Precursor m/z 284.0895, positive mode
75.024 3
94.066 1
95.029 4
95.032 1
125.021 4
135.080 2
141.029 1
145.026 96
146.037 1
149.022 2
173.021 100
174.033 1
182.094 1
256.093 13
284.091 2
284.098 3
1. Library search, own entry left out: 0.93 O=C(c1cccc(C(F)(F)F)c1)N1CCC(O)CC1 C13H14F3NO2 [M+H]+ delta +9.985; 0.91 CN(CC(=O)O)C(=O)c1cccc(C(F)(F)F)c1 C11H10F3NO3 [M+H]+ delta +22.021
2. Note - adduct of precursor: [M+H-H2O]+
3. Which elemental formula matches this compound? C14H14F3NO3
4. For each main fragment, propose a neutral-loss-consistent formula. 256.093 C13H13F3NO+; 173.021 C8H4F3O+; 145.026 C7H4F3+
5. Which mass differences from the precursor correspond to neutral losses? CO (carbon monoxide) to 256.093
6. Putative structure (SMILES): O=C(O)C1CCCN(C(=O)c2ccc(C(F)(F)F)cc2)C1
7. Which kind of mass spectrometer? Bruker timsTOF Pro 2
8. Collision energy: stepped 20/40/60 eV
9. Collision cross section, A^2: 157.4
